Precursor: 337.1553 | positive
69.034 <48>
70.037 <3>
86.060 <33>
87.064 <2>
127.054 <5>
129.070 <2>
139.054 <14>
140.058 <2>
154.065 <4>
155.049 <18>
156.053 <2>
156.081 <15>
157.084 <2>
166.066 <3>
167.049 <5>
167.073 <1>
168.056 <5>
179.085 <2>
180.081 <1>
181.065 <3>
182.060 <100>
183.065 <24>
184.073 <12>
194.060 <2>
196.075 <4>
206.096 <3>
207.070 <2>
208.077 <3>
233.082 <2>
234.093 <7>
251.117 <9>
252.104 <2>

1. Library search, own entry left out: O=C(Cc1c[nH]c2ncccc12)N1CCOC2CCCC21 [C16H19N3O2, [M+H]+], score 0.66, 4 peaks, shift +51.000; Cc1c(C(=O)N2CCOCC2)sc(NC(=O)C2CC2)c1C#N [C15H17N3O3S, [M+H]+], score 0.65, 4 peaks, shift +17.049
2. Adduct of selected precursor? [M+H]+
3. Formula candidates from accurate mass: C20H20N2O3 (+1.9 ppm), C17H27ClF2S (-2.9 ppm), C16H16N8O (+9.9 ppm); 52 CHNOPSFCl formulas within 10 ppm
4. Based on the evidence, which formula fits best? C20H20N2O3
5. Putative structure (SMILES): O=C(CCCNC(=O)C1CC1)Nc1ccc2c(c1)oc1ccccc12
6. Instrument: Bruker timsTOF Pro 2
7. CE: 60 eV
8. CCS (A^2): 189.2
